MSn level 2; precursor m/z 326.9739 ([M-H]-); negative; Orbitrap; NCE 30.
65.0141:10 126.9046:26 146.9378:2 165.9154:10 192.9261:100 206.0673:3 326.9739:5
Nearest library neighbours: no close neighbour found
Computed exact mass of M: 327.9821
MolecularFormula: C10H9IN4O
Which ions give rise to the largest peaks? 192.9261 C3H2IN2-, 126.9046 I-, 65.0141 C3HN2-
Which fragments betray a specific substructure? 126.9046 = iodide
Which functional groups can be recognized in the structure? amide, pyridine, pyrazole
Which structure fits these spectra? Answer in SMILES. O=C(NCc1ccccn1)c1[nH]ncc1I
